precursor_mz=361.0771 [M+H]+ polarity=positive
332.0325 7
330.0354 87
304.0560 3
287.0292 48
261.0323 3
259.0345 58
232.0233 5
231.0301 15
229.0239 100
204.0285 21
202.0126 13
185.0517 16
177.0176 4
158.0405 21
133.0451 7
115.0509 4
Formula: C16H13FN4O3S
Neutral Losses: CH5N (methylamine) to 330.0354
Smiles: CNC(=O)NC(=O)COc1ncnc2scc(-c3ccc(F)cc3)c12
Instrument: Bruker timsTOF Pro 2
Collision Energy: 20/40/60 eV combined
Ccs: 180.0
